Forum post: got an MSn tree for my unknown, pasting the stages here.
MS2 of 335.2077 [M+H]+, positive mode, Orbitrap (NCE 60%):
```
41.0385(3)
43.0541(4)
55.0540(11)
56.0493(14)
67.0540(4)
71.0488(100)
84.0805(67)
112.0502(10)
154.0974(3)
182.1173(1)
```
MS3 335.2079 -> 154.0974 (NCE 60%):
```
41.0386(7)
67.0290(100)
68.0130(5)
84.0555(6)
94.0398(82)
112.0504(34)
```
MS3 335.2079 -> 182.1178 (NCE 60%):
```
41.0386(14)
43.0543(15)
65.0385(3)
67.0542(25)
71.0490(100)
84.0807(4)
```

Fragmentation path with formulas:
C17H27N4O3+ -(C10H15NO2)-> C7H12N3O+
C17H27N4O3+ -(C7H11N3O)-> C10H16NO2+
FORMULA	C17H26N4O3
SMILES	CCCOc1nccnc1NC1CCN(C(=O)C2CCCO2)CC1
NAME	N-[1-(OXOLANE-2-CARBONYL)PIPERIDIN-4-YL]-3-PROPOXYPYRAZIN-2-AMINE
